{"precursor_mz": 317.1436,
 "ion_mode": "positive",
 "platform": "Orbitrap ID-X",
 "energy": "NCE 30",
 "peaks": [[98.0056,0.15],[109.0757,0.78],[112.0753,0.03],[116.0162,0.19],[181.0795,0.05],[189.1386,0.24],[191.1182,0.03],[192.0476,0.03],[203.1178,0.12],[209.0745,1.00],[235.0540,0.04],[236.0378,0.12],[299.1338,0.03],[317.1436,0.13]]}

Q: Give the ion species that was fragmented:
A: [M+H]+
Q: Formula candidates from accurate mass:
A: C17H26Cl2O (+0.8 ppm), C16H20N4OS (+1.7 ppm), C13H21FN4O2S (-1.9 ppm), C13H27ClFO3P (-2.3 ppm); 20 CHNOPSFCl formulas within 5 ppm
Q: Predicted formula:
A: C16H20N4OS
Q: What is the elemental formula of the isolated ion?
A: C16H21N4OS+
Q: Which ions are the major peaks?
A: 209.0745 C10H13N2OS+; 189.1386 C12H17N2+; 109.0757 C6H9N2+
Q: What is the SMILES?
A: Cc1cccc(NC(=O)C2CCCN(Cc3cscn3)C2)n1
